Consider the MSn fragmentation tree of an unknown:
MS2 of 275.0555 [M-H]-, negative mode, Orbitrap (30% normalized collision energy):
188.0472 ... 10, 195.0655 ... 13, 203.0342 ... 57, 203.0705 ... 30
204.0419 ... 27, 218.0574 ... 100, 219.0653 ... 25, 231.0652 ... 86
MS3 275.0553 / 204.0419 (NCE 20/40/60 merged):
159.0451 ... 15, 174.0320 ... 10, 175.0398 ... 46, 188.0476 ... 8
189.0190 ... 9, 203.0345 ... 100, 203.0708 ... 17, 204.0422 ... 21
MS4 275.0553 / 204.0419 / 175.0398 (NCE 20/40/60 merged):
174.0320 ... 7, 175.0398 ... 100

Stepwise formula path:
C14H11O6-, minus C3H3O2 gives C11H8O4-, minus CHO gives C10H7O3-
Which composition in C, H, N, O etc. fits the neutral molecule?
C14H12O6
Give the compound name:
Talaroflavone
Q: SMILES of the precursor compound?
COc1cc(O)c2c(c1)C1(OC2=O)C(C)=CC(=O)C1O
Dominant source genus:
Alternaria
